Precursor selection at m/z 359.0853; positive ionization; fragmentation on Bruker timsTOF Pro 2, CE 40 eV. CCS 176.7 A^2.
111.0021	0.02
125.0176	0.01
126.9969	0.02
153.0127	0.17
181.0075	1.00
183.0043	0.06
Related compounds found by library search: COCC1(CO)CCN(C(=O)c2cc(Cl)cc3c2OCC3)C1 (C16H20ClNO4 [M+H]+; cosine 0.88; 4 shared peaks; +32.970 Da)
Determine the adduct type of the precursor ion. [M+H]+
If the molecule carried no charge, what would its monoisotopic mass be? 358.0776
What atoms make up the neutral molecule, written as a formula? C21H14N2O2S
Report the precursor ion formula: C21H15N2O2S+
What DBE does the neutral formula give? 16
Which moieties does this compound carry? imide; benzene ring; thiazole
Please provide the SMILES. O=C1C2C3c4ccccc4C(c4ccccc43)C2C(=O)N1c1nccs1
